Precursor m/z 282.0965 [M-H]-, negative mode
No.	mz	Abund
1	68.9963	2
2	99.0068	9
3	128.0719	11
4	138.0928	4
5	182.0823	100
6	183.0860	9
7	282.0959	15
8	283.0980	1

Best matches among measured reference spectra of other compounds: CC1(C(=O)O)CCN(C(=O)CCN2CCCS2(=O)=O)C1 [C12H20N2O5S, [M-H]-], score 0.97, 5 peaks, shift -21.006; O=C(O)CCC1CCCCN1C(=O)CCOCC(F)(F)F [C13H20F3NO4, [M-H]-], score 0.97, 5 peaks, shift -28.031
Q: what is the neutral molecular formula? C11H16F3NO4
Fragmentation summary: 182.0823 C9H12NO3-, 138.0928 C8H12NO-, 128.0719 C6H10NO2-, 99.0068 C2H2F3O-
Annotated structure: O=C(O)C1CCN(C(=O)CCOCC(F)(F)F)CC1
Instrument: Bruker timsTOF Pro 2
Which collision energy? 20 eV
Collision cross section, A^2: 166.8
